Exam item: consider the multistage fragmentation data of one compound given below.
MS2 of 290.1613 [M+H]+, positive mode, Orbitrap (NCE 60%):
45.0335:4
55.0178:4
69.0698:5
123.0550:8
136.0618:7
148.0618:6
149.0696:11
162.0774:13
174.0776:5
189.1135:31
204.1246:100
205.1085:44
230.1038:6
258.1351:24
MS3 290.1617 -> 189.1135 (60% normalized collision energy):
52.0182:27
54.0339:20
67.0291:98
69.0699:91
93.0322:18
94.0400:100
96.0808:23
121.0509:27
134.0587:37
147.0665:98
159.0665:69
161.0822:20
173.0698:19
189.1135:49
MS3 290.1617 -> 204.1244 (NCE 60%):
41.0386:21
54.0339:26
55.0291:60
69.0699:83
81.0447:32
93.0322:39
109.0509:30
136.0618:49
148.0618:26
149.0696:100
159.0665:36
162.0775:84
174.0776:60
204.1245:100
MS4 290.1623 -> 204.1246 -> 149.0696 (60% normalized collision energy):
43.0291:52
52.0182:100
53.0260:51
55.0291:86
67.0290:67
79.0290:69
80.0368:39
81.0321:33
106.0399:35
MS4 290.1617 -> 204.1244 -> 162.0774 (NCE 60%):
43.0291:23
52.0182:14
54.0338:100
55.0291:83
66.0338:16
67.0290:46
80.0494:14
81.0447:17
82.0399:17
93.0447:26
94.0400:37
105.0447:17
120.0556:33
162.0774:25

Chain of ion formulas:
C14H20N5O2+ -(C4H7NO2)-> C10H13N4+
C14H20N5O2+ -(C4H6O2)-> C10H14N5+ -(C4H7)-> C6H7N5+
C14H20N5O2+ -(C4H6O2)-> C10H14N5+ -(C3H6)-> C7H8N5+
1. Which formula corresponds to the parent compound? C14H19N5O2
2. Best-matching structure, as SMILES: COCCc1nc(-c2cnc(C3CCCC3)nc2N)no1
